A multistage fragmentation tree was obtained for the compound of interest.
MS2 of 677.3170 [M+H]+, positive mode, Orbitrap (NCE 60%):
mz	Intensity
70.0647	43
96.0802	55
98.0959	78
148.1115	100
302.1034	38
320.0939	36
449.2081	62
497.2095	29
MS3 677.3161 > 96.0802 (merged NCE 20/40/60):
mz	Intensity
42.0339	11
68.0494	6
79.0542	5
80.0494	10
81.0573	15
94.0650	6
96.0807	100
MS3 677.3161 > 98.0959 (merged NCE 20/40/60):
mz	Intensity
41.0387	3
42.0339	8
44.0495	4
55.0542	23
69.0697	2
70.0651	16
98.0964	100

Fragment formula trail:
C35H40F3N8O3+ -(C29H30F3N7O3)-> C6H10N+
C35H40F3N8O3+ -(C29H28F3N7O3)-> C6H12N+
Based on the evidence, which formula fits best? C35H39F3N8O3. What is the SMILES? CCc1cccc(CC)c1NC(=O)c1nn(C)c2c1CCc1cnc(Nc3ccc(C(=O)NC4CCN(C)CC4)cc3OC(F)(F)F)nc1-2. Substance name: NMS-P715.
